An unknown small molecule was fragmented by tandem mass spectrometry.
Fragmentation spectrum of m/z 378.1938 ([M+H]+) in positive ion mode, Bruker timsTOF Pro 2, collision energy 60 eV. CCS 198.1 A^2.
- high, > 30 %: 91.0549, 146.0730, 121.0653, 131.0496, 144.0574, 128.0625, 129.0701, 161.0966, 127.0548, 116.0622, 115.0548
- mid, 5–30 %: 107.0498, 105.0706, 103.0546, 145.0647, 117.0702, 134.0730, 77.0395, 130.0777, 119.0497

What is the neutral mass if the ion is [M+H]+? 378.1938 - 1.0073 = 377.1865 Da.
Of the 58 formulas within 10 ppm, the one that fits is C21H23N5O2 (+3.6 ppm, RDBE 13).
MS2 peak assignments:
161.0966 C11H13O+, loss of C10H11N5O
144.0574 C8H6N3+, loss of C13H18N2O2
131.0496 C9H7O+, loss of C12H17N5O
129.0701 C10H9+, loss of C11H15N5O2
128.0625 C10H8+, loss of C11H16N5O2
127.0548 C10H7+, loss of C11H17N5O2
121.0653 C8H9O+, loss of C13H15N5O
116.0622 C9H8+, loss of C12H16N5O2
91.0549 C7H7+, loss of C14H17N5O2; benzyl/tropylium
Which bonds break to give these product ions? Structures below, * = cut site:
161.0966 *C1CC(c2cccc(OC)c2)C1
129.0701 *c1cccc(C2CC(*)C2)c1
128.0625 *c1cccc(C2CC(*)C2)c1
127.0548 *c1cccc(C2CC(*)C2)c1
The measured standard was N-methyl-2-(5-phenyl-2H-1,2,3,4-tetrazol-2-yl)-N-[(1r,3r)-3-(3-methoxyphenyl)cyclobutyl]acetamide (C21H23N5O2), SMILES COc1cccc(C2CC(N(C)C(=O)Cn3nnc(-c4ccccc4)n3)C2)c1.
